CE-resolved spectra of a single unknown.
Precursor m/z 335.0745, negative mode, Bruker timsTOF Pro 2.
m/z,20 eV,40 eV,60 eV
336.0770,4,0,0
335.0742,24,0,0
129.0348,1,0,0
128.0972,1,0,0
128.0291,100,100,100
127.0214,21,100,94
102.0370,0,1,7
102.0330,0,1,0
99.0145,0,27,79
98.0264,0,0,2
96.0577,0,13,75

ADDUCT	[M-H]-
FRAGMENTS	128.0291 C4H6N3S-; 99.0145 C4H5NS-; 96.0577 C4H6N3-
FORMULA	C15H17ClN4OS
SMILES	CCc1nnc(SC2CCCN(c3ccccc3Cl)C2=O)[nH]1
NAME	1-(2-chlorophenyl)-3-[(5-ethyl-4H-1,2,4-triazol-3-yl)sulfanyl]piperidin-2-one
